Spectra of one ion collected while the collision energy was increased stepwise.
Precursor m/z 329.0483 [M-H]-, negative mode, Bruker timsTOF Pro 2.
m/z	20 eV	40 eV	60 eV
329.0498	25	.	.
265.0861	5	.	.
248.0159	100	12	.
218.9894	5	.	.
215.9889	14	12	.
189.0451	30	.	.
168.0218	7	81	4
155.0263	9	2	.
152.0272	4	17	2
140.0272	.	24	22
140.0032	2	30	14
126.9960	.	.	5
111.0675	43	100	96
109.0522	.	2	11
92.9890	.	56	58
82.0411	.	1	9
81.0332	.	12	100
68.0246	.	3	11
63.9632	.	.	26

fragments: 248.0159 C9H11ClNO3S-; 215.9889 C8H7ClNO2S-; 189.0451 C5H9N4O2S-; 111.0675 C4H7N4-; 109.0522 C4H5N4-; 92.9890 CH3NO2S-; 68.0246 C2H2N3-; 63.9632 O2S-
formula: C12H15ClN4O3S
smiles: COc1ccc(Cl)cc1CS(=O)(=O)N(C)Cc1nnc[nH]1
